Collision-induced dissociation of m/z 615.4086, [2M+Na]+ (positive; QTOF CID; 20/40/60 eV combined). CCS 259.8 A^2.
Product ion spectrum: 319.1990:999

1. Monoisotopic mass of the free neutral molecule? 296.2100
2. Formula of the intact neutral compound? C16H28N2O3
3. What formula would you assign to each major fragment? 319.1990 C16H28N2NaO3+
